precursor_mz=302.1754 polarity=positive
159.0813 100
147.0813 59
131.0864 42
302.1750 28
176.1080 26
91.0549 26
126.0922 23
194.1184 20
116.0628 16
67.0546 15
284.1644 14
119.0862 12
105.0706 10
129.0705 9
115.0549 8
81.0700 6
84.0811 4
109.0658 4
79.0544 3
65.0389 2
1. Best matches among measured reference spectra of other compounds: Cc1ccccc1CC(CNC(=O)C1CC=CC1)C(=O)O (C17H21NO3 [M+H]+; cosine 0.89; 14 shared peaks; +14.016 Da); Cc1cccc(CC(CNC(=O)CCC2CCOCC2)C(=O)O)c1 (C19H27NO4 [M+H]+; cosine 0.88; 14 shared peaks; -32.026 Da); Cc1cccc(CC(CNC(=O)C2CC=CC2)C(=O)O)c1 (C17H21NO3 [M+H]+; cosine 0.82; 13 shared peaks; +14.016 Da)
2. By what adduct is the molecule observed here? [M+H]+
3. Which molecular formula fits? C18H23NO3
4. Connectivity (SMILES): OC(=O)C(CNC(=O)CC1C=CCC1)Cc1cccc(C)c1
5. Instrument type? Bruker timsTOF Pro 2
6. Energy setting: stepped 20/40/60 eV
7. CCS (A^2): 169.7
